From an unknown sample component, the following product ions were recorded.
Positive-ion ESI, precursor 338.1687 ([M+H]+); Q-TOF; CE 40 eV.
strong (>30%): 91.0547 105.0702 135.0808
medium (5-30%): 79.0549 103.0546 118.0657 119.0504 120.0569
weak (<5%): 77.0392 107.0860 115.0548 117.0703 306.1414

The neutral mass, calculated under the [M+H]+ assumption, is 338.1687 - 1.0073 = 337.1614 Da.
10 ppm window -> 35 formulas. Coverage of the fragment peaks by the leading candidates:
C12H19N9O3 +1.0 ppm, 100%
C17H21F2N3O2 +3.7 ppm, 100%
C16H23N3O5 -7.0 ppm, 100%
C20H20FN3O +7.1 ppm, 100%
Fragment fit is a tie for C17H21F2N3O2 and C12H19N9O3. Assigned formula C17H21F2N3O2 (+3.7 ppm, RDBE 8).
Annotated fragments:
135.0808 C9H11O+, loss of C8H11F2N3O
107.0860 C8H11+, loss of C9H11F2N3O2
105.0702 C8H9+, loss of C9H13F2N3O2
103.0546 C8H7+, loss of C9H15F2N3O2
91.0547 C7H7+, loss of C10H15F2N3O2; benzyl/tropylium
Conclusion: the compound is C(OC)c1ccc(CNc2nnc(C3CCC(F)(F)CC3)o2)cc1, formula C17H21F2N3O2.
